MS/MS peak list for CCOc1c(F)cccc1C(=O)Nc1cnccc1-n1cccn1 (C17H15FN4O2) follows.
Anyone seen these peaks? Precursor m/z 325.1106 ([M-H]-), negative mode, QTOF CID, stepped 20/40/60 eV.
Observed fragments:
large [> 30 %]: m/z 297.079 [C15H10FN4O2-]; 325.111 [C17H14FN4O2-]
medium [5–30 %]: m/z 111.025 [C6H4FO-]; 132.057; 185.047 [C9H5N4O-]; 229.041 [C12H6FN2O2-]; 252.058
small [≤ 5 %]: m/z 67.030 [C3H3N2-]; 75.024 [C6H3-]; 95.031 [C6H4F-]; 131.049 [C9H7O-]; 159.067 [C8H7N4-]; 279.070 [C15H8FN4O-]
